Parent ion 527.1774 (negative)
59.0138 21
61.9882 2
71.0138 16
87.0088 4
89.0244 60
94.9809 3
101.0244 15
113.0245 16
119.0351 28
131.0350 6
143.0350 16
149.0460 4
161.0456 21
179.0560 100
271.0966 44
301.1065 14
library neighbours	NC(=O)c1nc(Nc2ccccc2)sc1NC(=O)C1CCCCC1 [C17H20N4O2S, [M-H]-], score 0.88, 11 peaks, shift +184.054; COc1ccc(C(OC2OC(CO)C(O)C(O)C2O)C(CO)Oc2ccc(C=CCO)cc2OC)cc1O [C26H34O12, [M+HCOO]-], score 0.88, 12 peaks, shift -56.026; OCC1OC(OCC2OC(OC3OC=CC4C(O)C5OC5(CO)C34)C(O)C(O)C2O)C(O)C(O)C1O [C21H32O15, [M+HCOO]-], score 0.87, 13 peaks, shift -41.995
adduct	[M+HCOO]-
formula	C23H30O11
class	Stilbene glycosides
smiles	COc1cc(C(CO)C(OC2OC(CO)C(O)C(O)C2O)c2ccc(O)c(OC)c2)ccc1O
instrument	Orbitrap ID-X
collision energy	20% (normalized)
